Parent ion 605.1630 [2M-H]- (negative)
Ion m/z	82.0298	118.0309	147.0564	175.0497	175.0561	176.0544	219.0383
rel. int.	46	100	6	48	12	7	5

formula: C14H13N3O5
precursor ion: C28H25N6O10-
groups: carboxylic acid, amide, benzene ring
smiles: Cc1cc(C(=O)Nc2cccc(C(=O)NCC(=O)O)c2)no1
instrument: Bruker timsTOF Pro 2
collision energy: 60 eV
ccs: 245.9
